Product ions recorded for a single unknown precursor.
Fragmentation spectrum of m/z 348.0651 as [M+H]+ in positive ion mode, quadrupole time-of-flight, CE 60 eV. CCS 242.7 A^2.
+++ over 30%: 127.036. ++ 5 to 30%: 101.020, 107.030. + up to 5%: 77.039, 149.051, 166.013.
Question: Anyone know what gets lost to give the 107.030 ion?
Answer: C6H12FN3O2S2
Question: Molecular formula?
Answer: C13H15F2N3O2S2
Question: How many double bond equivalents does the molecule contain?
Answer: 7
Question: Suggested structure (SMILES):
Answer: CC(C)Cc1nnc(NS(=O)(=O)Cc2ccc(F)cc2F)s1
